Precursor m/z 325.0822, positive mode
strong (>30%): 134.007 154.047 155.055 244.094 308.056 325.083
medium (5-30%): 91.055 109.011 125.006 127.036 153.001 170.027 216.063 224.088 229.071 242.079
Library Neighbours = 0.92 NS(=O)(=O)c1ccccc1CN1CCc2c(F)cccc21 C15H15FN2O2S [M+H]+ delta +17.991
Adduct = [M+H]+
Neutral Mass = 324.0744
Candidate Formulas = C15H14F2N2O2S (+1.6 ppm), C20H11F3O (-3.9 ppm), C12H18FO7P (-7.7 ppm); 88 CHNOPSFCl formulas within 10 ppm
Formula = C15H14F2N2O2S
Fragments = 308.056 C15H12F2NO2S+; 244.094 C15H12F2N+; 242.079 C15H10F2N+; 216.063 C13H8F2N+; 170.027 C7H8NO2S+; 154.047 C8H6F2N+; 127.036 C7H5F2+; 109.011 C6H5S+
Smiles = c1(CN2CCc3c(F)cc(F)cc32)ccccc1S(N)(=O)=O
Instrument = Bruker timsTOF Pro 2
Collision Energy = stepped 20/40/60 eV
Ccs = 163.9
